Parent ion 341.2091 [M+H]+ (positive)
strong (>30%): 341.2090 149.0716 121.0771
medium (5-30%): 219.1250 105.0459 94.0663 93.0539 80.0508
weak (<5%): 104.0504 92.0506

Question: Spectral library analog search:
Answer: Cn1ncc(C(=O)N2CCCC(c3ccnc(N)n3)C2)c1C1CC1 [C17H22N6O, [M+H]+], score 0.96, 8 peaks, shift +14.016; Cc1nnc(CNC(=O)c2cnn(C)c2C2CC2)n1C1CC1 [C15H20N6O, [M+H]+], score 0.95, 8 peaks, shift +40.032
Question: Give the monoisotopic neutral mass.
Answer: 340.2012
Question: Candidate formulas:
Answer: C18H24N6O (+2.0 ppm), C12H29ClN6O3 (+8.4 ppm), C17H31F3OS (-8.7 ppm); 34 CHNOPSFCl formulas within 10 ppm
Question: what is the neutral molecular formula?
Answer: C18H24N6O
Question: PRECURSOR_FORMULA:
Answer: C18H25N6O+
Question: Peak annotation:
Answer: 219.1250 C11H15N4O+, 149.0716 C8H9N2O+, 121.0771 C7H9N2+, 105.0459 C6H5N2+, 94.0663 C6H8N+, 80.0508 C5H6N+
Question: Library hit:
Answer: 1-(5-cyclopropyl-1-methyl-1H-pyrazole-4-carbonyl)-4-(6-methylpyridazin-3-yl)-1,4-diazepane
Question: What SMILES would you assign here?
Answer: Cc1ccc(N2CCCN(C(=O)c3cnn(C)c3C3CC3)CC2)nn1
Question: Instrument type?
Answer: Bruker timsTOF Pro 2
Question: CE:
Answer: 20/40/60 eV combined
Question: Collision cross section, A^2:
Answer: 178.4
